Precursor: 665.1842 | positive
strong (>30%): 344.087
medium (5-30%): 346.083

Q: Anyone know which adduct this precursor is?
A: [2M+Na]+
Q: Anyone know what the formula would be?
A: C15H19N3OS2
Q: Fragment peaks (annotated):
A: 344.087 C15H19N3NaOS2+
Q: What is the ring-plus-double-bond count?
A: 8
Q: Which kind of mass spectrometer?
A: Bruker timsTOF Pro 2
Q: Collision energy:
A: 40 eV
Q: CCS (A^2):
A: 242.0
